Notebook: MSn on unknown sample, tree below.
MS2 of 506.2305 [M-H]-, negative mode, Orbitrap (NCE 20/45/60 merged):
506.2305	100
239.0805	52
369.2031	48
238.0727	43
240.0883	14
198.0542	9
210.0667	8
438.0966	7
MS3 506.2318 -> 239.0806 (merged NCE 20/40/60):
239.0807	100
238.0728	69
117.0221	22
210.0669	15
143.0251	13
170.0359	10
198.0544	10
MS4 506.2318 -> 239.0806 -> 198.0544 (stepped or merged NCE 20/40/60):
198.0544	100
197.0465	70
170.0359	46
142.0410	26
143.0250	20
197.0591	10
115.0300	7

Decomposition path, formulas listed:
C26H29FN7O3- -(C14H20FN2O2)-> C12H9N5O- -(C2H3N)-> C10H6N4O-
{"formula": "C26H30FN7O3", "class": "Diazanaphthalenes / Benzodiazines", "smiles": "CCN(CCO)CCCOc1ccc2c(Nc3cc(CC(=O)Nc4cccc(F)c4)[nH]n3)ncnc2c1", "name": "barasertib-HQPA"}
